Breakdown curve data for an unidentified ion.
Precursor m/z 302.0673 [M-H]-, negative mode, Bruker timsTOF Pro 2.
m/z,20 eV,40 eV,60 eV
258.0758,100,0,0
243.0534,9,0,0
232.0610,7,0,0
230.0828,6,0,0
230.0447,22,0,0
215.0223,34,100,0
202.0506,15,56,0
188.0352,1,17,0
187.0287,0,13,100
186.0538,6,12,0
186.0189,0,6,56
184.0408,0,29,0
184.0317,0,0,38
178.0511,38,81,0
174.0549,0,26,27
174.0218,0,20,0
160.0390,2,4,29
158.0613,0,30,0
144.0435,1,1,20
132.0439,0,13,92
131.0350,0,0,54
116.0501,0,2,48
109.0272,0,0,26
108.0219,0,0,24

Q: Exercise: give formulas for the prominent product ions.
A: 258.0758 C14H12NO4-, 230.0447 C12H8NO4-, 202.0506 C11H8NO3-, 184.0408 C11H6NO2-, 178.0511 C9H8NO3-, 174.0549 C10H8NO2-, 160.0390 C9H6NO2-, 158.0613 C10H8NO-
Q: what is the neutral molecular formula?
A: C15H13NO6
Q: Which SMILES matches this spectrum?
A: O=C(NCc1ccc(C(=O)O)o1)c1ccc2c(c1)OCCO2
